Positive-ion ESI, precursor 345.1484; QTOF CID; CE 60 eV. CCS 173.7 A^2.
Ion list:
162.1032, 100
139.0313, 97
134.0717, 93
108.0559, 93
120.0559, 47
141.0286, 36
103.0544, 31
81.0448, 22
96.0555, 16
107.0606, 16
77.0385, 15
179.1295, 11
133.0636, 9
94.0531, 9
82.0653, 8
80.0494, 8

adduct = [M+H]+
formula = C18H21ClN4O
smiles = Cc1cccc(CC(=O)NC2CCCN(c3cccnn3)C2)c1Cl
